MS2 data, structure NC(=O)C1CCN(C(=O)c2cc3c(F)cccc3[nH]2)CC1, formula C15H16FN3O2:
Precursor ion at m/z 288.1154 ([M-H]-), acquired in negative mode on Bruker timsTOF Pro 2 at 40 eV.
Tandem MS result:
(133.0332,13) (134.0407,100) (177.0470,8) (245.1103,10) (270.1027,4) (271.0865,4) (288.1151,6)
Collision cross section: 175.1
